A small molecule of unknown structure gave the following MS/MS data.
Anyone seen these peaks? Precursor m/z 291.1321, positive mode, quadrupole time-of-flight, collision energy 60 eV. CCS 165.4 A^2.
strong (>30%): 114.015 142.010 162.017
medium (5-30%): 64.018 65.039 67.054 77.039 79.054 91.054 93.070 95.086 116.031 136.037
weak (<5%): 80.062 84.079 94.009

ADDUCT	[M+H]+
PRECURSOR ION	C13H18F3N2O2+
FRAGMENTS	162.017 C6H3F3NO+, 142.010 C6H2F2NO+, 114.015 C5H2F2N+
FORMULA	C13H17F3N2O2
SMILES	O=C(NCC1(CCO)CCC1)c1ccc(C(F)(F)F)[nH]1
